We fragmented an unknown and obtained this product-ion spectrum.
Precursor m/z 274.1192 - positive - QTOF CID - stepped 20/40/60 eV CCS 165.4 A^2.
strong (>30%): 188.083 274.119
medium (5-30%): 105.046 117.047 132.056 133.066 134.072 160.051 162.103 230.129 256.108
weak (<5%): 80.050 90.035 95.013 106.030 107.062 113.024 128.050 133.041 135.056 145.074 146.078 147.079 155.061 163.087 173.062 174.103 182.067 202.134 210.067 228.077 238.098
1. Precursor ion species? [M+H]+
2. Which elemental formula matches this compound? C14H15N3O3
3. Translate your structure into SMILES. CCn1cc2ccc(NC(=O)C3(C(=O)O)CC3)cc2n1
